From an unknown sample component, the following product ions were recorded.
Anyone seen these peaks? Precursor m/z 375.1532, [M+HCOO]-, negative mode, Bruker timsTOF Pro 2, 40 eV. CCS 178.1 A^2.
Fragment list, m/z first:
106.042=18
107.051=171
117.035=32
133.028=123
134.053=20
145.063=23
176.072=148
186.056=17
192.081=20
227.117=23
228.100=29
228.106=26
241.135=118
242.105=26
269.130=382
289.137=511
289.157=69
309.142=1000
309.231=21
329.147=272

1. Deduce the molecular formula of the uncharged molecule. C16H21F3N2O2
2. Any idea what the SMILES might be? CC1CN(CC(F)(F)F)CCN(C(=O)Cc2cccc(O)c2)C1
